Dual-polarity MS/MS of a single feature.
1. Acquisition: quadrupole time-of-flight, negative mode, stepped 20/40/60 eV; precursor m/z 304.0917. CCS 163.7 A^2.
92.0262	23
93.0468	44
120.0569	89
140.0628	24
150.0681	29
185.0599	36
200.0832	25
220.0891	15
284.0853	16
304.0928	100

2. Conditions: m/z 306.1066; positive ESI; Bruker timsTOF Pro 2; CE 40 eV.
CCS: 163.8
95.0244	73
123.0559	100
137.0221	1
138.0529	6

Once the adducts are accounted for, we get 305.0990 from 304.0917 as [M-H]-, 305.0993 from 306.1066 as [M+H]+.
- Which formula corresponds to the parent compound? C12H14F3N3O3
- Assign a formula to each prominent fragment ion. from the [M-H]- precursor, 284.0853 C12H12F2N3O3-, 220.0891 C11H11FN3O-, 200.0832 C11H10N3O-, 120.0569 C6H6N3-
- Structure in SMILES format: CCn1cc(C(=O)N2CC(C(=O)O)C(C(F)(F)F)C2)cn1
